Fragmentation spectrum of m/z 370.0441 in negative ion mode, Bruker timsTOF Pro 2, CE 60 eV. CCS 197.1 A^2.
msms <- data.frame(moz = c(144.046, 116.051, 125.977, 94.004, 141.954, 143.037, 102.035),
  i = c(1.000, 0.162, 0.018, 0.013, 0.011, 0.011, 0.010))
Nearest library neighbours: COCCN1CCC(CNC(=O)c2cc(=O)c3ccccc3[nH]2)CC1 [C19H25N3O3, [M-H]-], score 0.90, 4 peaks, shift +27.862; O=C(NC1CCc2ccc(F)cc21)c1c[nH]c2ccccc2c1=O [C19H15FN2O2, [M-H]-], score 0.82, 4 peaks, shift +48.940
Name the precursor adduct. [M-H]-
Mass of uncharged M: 371.0511
Best-fit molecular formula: C16H13N5O2S2
Which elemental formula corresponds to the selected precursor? C16H12N5O2S2-
SMILES: C=CCSc1nnc(NC(=O)c2nn(-c3ccccc3)ccc2=O)s1
Known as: 4-oxo-1-phenyl-N-[5-(prop-2-en-1-ylsulfanyl)-1,3,4-thiadiazol-2-yl]-1,4-dihydropyridazine-3-carboxamide
